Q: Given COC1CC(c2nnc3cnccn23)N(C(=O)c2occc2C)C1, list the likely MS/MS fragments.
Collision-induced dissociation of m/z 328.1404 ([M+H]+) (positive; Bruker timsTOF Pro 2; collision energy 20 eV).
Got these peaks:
m/z=109.029, I=250 C6H5O2+
m/z=121.051, I=67 C5H5N4+
m/z=171.067, I=103 C9H7N4+
m/z=176.071, I=67 C10H10NO2+
m/z=182.081, I=24 C9H12NO3+
m/z=208.097, I=538 C11H14NO3+
m/z=229.071, I=23 C11H9N4O2+
m/z=328.141, I=1000 C16H18N5O3+
CCS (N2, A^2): 177.5
